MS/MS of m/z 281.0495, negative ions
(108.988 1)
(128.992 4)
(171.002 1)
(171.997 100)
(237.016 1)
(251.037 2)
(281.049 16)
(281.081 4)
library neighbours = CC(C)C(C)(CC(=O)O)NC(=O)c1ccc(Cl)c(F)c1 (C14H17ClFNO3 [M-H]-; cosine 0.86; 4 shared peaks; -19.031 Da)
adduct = [M-H]-
formula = C13H12ClFN2O2
fragments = 171.997 C7H4ClFNO-; 128.992 C6H3ClF-
groups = amide, benzene ring, aryl fluoride, aryl chloride
smiles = Cc1noc(C)c1CNC(=O)c1ccc(Cl)c(F)c1
instrument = Bruker timsTOF Pro 2
collision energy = stepped 20/40/60 eV
ccs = 182.7
